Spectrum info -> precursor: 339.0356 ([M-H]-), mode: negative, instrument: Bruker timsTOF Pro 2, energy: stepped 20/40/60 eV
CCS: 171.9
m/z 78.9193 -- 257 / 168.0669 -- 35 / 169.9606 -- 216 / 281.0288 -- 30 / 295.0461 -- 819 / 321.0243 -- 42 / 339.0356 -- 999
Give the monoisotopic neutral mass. 340.0423
Based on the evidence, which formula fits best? C14H17BrN2O3
Fragment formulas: 295.0461 C13H16BrN2O-; 169.9606 C6H5BrN-; 78.9193 Br-
NEUTRAL_LOSSES: CO2 (carbon dioxide) to 295.0461
Q: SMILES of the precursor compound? O=C(O)CN1CCC(C(=O)Nc2ccc(Br)cc2)CC1
